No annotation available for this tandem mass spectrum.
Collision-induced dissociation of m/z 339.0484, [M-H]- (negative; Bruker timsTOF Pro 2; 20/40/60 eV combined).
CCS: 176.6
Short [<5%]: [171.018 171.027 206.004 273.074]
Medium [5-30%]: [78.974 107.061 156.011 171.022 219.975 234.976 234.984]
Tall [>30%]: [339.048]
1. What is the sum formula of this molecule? C14H16N2O4S2
2. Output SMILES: Cc1ccc(CNS(=O)(=O)c2cccc(S(N)(=O)=O)c2)cc1
